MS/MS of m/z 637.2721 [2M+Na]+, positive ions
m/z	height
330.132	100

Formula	C16H21NO5
Precursor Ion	C32H42N2NaO10+
Rdbe	7
Instrument	Bruker timsTOF Pro 2
Collision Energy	40 eV
Ccs	232.6
